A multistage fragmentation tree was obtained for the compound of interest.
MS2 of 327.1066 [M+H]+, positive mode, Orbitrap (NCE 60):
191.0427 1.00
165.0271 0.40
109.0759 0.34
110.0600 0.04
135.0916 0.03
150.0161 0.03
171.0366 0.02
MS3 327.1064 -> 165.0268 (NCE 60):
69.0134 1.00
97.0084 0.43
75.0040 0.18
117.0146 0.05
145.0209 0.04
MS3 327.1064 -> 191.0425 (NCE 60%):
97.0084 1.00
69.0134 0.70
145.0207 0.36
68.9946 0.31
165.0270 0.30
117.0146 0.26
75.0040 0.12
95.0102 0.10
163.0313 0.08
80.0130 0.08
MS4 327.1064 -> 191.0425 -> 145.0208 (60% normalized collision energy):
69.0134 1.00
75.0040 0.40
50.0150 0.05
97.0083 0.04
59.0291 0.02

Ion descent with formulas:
C14H14F3N4O2+ -(C9H10N2O)-> C5H4F3N2O+
C14H14F3N4O2+ -(C7H8N2O)-> C7H6F3N2O+ -(C2H3F)-> C5H3F2N2O+
{"formula": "C14H13F3N4O2", "smiles": "Cc1ccc(NC(=O)C(C)n2nc(C(F)(F)F)ccc2=O)nc1"}
